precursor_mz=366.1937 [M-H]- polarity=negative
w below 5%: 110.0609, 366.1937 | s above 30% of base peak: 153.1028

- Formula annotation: C20H25N5O2
- Loss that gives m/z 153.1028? C12H11N3O
- Any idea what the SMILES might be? O=C(NC1CC1)C1CCCN1C(=O)NCc1cnn(Cc2ccccc2)c1
- Instrument: Orbitrap ID-X
- Collision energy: NCE 20%
